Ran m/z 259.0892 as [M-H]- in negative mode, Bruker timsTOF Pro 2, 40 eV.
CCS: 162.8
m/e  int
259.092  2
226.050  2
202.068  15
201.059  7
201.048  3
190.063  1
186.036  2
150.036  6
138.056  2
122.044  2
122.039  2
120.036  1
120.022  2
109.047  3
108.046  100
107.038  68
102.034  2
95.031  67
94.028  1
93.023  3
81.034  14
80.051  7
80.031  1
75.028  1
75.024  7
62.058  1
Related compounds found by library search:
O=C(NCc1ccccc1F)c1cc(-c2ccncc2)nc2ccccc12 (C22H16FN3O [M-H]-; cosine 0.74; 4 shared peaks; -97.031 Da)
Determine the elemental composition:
C14H13FN2O2
Parent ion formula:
C14H12FN2O2-
Annotate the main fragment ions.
108.046 C6H6NO-; 107.038 C6H5NO-; 95.031 C6H4F-
Predicted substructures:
amide, benzene ring, pyridine, aryl fluoride
What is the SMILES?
c1(C(=O)NCc2cccc(F)c2)ccc(=O)n(C)c1
What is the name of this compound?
N-[(3-fluorophenyl)methyl]-1-methyl-6-oxo-1,6-dihydropyridine-3-carboxamide
